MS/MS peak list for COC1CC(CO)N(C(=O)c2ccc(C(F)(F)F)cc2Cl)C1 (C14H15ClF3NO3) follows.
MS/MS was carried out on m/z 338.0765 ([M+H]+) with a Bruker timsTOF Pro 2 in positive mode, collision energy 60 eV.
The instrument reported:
178.9876 ... 100 C7H3ClF3+; 206.9837 ... 30; 144.0189 ... 6
